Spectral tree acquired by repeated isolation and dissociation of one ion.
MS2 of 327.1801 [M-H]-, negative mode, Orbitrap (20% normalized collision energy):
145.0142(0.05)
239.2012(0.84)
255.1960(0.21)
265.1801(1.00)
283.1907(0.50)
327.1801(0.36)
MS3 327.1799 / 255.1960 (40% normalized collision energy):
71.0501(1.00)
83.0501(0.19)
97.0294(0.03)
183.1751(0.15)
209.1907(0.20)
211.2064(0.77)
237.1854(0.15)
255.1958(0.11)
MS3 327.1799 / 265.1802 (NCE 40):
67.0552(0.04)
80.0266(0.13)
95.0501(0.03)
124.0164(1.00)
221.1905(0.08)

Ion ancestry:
C17H27O6-, minus C2O3 gives C15H27O3-
C17H27O6-, minus CH2O3 gives C16H25O3-
FORMULA: C17H28O6
SMILES: C(CC)CCCCCCCC(C(=O)O)C1(C(=O)O)CCC(=O)O1
NAME: Spiculisporic acid
